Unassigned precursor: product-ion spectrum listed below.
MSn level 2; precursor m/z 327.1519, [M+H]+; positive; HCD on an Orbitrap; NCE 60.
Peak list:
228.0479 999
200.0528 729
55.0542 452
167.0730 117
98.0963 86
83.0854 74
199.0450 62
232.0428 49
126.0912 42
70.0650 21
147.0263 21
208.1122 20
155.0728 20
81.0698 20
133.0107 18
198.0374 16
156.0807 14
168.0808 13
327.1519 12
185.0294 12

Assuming [M+H]+, subtracting the adduct gives 327.1519 - 1.0073 = 326.1446 Da for the neutral.
5 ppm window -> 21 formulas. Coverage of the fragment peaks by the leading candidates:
C11H18N8O4 -1.5 ppm, 93%
C19H22N2OS -2.0 ppm, 98%
C13H21F3N2O4 -2.2 ppm, 92%
Discriminating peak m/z 167.0730: C19H22N2OS explains as C12H9N+; C11H18N8O4 has no candidate.
Best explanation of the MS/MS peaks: C19H22N2OS (-2.0 ppm, RDBE 10).
Top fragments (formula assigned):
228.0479 C13H10NOS+, loss of C6H13N
200.0528 C12H10NS+, loss of C7H13NO
199.0450 C12H9NS+, loss of C7H14NO
167.0730 C12H9N+, loss of C7H14NOS
98.0963 C6H12N+, loss of C13H11NOS
83.0854 C6H11+, loss of C13H12N2OS
55.0542 C4H7+, loss of C15H16N2OS
Interpreted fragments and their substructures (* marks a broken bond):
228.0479 *C(=O)c1ccc(-c2csc(C3CC3)n2)cc1
200.0528 *c1ccc(-c2csc(C3CC3)n2)cc1
199.0450 *c1ccc(-c2csc(C3CC3)n2)cc1
98.0963 *N1CCCCCC1
Identification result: 1-[4-(2-CYCLOPROPYL-1,3-THIAZOL-4-YL)BENZOYL]AZEPANE (C19H22N2OS) with SMILES O=C(c1ccc(-c2csc(C3CC3)n2)cc1)N1CCCCCC1.
